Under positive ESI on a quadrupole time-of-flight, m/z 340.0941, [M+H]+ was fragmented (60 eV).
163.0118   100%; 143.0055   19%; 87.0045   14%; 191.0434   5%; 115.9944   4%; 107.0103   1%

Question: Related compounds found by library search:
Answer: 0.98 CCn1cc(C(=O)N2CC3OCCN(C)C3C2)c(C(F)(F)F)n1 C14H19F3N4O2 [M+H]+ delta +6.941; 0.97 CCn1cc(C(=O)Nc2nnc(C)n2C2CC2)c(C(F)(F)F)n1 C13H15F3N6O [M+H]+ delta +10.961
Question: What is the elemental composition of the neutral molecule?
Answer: C12H16F3N3O3S
Question: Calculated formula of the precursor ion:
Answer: C12H17F3N3O3S+
Question: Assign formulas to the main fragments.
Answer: 191.0434 C7H6F3N2O+; 163.0118 C5H2F3N2O+; 143.0055 C5HF2N2O+
Question: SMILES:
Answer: CCn1cc(C(=O)N(C)C2CCS(=O)(=O)C2)c(C(F)(F)F)n1
